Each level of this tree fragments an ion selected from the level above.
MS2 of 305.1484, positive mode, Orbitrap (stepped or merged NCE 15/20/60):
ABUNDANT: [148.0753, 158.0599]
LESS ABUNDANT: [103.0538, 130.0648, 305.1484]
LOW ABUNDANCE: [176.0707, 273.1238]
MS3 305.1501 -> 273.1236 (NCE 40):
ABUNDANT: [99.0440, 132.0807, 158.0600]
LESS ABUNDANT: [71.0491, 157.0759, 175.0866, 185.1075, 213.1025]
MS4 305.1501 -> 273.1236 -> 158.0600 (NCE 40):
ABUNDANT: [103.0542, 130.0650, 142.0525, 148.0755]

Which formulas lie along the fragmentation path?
C16H21N2O4+ -(CH4O)-> C15H17N2O3+ -(C5H9NO2)-> C10H8NO+
Q: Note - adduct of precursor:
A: [M+H]+
Q: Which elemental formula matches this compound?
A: C16H20N2O4
Q: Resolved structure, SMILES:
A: c1cc(C(=O)NC(C)(COC)CC(=O)O)c2ccn(C)c2c1
